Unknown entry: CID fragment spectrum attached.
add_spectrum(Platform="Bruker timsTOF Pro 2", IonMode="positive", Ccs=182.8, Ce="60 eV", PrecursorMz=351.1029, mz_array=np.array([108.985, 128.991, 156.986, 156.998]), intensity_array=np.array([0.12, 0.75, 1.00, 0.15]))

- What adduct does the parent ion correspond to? [M+H]+
- So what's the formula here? C16H16ClFN4O2
- SMILES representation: O=C(c1ccc(F)cc1Cl)N1CCN(c2nnc(C3CC3)o2)CC1
